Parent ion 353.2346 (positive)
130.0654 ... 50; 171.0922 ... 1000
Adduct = [M+H]+
Formula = C21H28N4O
Smiles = C(=O)(NCC1CC1)C1CCCN(Cc2cn(-c3ccccc3)nc2C)C1
Name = N-(cyclopropylmethyl)-1-[(3-methyl-1-phenyl-1H-pyrazol-4-yl)methyl]piperidine-3-carboxamide
Instrument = Bruker timsTOF Pro 2
Collision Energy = 40 eV
Ccs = 195.8
